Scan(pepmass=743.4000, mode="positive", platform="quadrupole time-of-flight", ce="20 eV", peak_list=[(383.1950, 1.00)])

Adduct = [2M+Na]+
Formula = C20H28N2O4
Precursor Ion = C40H56N4NaO8+
Fragments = 383.1950 C20H28N2NaO4+
